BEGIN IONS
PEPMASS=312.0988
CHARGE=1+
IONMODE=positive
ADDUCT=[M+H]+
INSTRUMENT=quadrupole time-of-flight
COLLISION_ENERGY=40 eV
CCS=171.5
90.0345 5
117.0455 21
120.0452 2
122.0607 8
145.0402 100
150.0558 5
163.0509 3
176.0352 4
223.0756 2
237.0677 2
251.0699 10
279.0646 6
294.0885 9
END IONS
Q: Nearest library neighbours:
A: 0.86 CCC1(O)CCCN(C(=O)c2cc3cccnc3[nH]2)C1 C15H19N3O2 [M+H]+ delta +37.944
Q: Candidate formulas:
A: C16H13N3O4 (+2.9 ppm), C11H14ClN7O2 (+5.7 ppm), C11H13F4N3O3 (+7.1 ppm), C11H22ClN3OS2 (+7.2 ppm), C9H18FN5O2S2 (+9.4 ppm); 52 CHNOPSFCl formulas within 10 ppm
Q: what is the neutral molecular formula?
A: C16H13N3O4
Q: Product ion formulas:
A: 294.0885 C16H12N3O3+, 279.0646 C15H9N3O3+, 176.0352 C9H6NO3+, 150.0558 C8H8NO2+, 145.0402 C8H5N2O+, 122.0607 C7H8NO+, 117.0455 C7H5N2+, 90.0345 C6H4N+
Q: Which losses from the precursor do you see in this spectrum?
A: H2O (water) to 294.0885
Q: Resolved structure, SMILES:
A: COc1ccc(NC(=O)c2cn3ccccc3n2)c(C(=O)O)c1
